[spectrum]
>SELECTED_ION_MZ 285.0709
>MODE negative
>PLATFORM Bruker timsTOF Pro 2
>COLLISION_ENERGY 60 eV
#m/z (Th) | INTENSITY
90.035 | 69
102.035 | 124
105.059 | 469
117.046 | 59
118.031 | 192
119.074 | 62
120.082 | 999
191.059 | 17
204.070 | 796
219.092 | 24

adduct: [M-H]-
formula: C15H14N2O2S
smiles: CCc1cccc(NS(=O)(=O)c2cccc(C#N)c2)c1
